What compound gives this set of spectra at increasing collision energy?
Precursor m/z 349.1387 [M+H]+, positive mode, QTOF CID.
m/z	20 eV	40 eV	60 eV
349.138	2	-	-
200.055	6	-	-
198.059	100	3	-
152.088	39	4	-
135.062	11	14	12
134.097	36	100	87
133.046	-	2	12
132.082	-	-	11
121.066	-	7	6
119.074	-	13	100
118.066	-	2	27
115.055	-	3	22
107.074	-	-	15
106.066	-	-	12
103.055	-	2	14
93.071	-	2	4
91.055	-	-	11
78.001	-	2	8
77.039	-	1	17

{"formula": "C18H21FN2O2S", "smiles": "CNS(=O)(=O)c1ccc(C(C)NC2(c3cccc(F)c3)CC2)cc1"}
